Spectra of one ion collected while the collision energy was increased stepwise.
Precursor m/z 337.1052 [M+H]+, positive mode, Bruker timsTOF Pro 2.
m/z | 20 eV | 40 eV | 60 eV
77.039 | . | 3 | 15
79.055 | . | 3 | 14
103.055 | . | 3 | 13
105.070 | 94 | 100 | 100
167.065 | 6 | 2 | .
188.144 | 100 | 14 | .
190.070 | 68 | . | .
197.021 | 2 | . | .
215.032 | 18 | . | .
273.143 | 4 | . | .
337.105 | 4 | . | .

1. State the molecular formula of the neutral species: C16H20N2O2S2
2. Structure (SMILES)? Cc1ccccc1CS(=O)(=O)N1CCCCC1c1nccs1
